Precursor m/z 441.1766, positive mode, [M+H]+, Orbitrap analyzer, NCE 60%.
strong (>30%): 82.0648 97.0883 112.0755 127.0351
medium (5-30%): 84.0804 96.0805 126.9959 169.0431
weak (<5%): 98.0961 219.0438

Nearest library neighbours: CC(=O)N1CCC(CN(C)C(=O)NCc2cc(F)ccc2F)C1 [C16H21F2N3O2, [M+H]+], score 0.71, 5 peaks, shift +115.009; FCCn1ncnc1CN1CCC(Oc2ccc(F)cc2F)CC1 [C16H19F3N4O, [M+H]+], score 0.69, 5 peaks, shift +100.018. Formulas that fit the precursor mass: C20H26F2N4O3S (-0.1 ppm), C15H21FN10O5 (+2.9 ppm), C22H27ClF2N2O3 (+3.4 ppm), C18H31F2N2O4PS (-3.9 ppm), C20H29ClF4N2S (+3.9 ppm); 104 CHNOPSFCl formulas within 5 ppm. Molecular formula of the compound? C20H26F2N4O3S. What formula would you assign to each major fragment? 127.0351 C7H5F2+, 97.0883 C6H11N+, 96.0805 C6H10N+, 84.0804 C5H10N+, 82.0648 C5H8N+. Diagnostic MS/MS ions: 84.0804 = tetrahydropyridinium (piperidine type). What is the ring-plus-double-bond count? 9. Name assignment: N-[(2,4-DIFLUOROPHENYL)METHYL]-3-[(4-METHYLPIPERIDIN-1-YL)SULFONYL]-1-PROPYL-1H-PYRAZOLE-4-CARBOXAMIDE. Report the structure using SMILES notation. CCCn1cc(C(=O)NCc2ccc(F)cc2F)c(S(=O)(=O)N2CCC(C)CC2)n1.
